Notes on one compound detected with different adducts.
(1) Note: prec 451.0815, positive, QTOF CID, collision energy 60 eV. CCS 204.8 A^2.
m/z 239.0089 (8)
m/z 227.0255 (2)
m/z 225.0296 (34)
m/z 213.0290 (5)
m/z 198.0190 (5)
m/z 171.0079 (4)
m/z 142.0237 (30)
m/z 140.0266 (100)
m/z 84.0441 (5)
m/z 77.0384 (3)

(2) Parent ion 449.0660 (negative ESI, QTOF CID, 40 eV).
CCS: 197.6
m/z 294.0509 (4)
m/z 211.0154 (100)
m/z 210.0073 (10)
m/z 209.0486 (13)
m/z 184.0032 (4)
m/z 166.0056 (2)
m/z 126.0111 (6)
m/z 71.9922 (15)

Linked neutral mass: 450.0742 from 451.0815 as [M+H]+; 450.0733 from 449.0660 as [M-H]-
- State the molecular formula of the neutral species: C20H17ClF2N4O2S
- MS2 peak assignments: from the [M-H]- precursor, 211.0154 C9H5F2N2S-; 209.0486 C10H10ClN2O-
- Identify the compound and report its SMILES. CN(CC(=O)Nc1nc(-c2ccc(F)c(F)c2)cs1)CC(=O)Nc1ccccc1Cl
